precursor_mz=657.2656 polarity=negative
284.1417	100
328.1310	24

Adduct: [2M-H]-
Neutral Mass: 329.1376
Formula: C17H19N3O4
Fragments: 328.1310 C17H18N3O4-, 284.1417 C16H18N3O2-
Smiles: O=C(O)Cc1cccc(NC(=O)c2ccn(C3CCOCC3)n2)c1
Instrument: Bruker timsTOF Pro 2
Collision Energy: 40 eV
Ccs: 248.7
